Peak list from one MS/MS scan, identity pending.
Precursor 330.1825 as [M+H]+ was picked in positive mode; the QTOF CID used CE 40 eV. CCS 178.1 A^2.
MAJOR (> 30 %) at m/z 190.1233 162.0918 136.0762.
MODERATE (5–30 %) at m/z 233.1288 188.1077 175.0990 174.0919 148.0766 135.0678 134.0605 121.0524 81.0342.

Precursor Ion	C18H24N3O3+
Fragments	190.1233 C12H16NO+; 162.0918 C10H12NO+; 136.0762 C8H10NO+
Formula	C18H23N3O3
Groups	methoxy, aniline nitrogen, urea, benzene ring, piperidine, furan
Smiles	COc1ccccc1N1CCC(NC(=O)NCc2ccco2)CC1
